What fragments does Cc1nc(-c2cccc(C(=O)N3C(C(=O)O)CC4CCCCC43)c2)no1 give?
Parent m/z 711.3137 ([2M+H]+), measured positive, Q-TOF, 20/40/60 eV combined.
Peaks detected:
356.1608;100 [C19H22N3O4+], 310.1555;18 [C18H20N3O2+], 204.0784;2 [C10H10N3O2+], 187.0507;41 [C10H7N2O2+], 124.1127;10 [C8H14N+]
CCS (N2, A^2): 263.1
